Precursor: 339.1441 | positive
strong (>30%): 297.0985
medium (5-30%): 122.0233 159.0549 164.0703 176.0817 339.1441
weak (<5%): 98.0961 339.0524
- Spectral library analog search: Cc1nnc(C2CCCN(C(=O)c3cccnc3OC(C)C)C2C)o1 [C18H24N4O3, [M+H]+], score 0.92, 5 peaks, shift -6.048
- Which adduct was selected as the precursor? [M+H]+
- Theoretical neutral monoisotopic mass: 338.1379
- Molecular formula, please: C18H18N4O3
- Any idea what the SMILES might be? CC(C)Oc1ccc(C(=O)NCc2nccnc2-c2ccco2)cn1
- Which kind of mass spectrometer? Orbitrap ID-X
- Collision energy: NCE 15
